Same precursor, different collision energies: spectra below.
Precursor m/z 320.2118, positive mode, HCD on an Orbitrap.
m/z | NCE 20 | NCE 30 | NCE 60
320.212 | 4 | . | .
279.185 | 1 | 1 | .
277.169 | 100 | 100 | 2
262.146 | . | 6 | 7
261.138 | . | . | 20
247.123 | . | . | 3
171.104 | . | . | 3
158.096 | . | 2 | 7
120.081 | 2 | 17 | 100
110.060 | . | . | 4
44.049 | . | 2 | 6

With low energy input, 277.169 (C19H21N2+) is the prominent product ion; with high energy input, 120.081 (C8H10N+) is.
Adduct: [M+H]+
Formula: C21H25N3
Class: Indoles and derivatives / N-alkylindoles
Smiles: Cc1ccc2c(c1)c1c(n2CCc2ccc(C)nc2)CCN(C)C1
Name: Dimebolin
